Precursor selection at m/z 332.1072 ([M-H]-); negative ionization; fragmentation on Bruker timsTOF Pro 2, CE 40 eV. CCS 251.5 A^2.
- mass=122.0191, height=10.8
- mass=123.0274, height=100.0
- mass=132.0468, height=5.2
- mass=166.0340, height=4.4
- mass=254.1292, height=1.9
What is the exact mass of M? 333.1147. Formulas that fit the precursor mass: C16H19N3O3S (-0.7 ppm), C10H17FN7O3P (+9.1 ppm), C9H19F3N5O3P (-9.9 ppm); 67 CHNOPSFCl formulas within 10 ppm. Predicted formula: C16H19N3O3S. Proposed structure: Cc1nn(C)c(C)c1CN1C(=O)CC(C(=O)O)C1c1cccs1. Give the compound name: 5-oxo-2-(thiophen-2-yl)-1-[(1,3,5-trimethyl-1H-pyrazol-4-yl)methyl]pyrrolidine-3-carboxylic acid.
